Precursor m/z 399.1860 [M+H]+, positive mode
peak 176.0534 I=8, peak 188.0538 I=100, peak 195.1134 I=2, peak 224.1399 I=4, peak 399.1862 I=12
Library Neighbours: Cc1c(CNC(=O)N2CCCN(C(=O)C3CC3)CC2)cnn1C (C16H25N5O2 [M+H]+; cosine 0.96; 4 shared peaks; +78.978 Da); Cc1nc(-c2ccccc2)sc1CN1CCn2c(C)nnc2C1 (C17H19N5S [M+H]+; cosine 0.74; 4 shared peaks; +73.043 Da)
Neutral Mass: 398.1776
Formula: C21H26N4O2S
Fragments: 224.1399 C11H18N3O2+; 188.0538 C11H10NS+; 176.0534 C10H10NS+
Smiles: Cc1nc(-c2ccccc2)sc1CNC(=O)N1CCCN(C(=O)C2CC2)CC1
Name: 4-cyclopropanecarbonyl-N-[(4-methyl-2-phenyl-1,3-thiazol-5-yl)methyl]-1,4-diazepane-1-carboxamide
Instrument: Bruker timsTOF Pro 2
Collision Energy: 20 eV
Ccs: 189.4
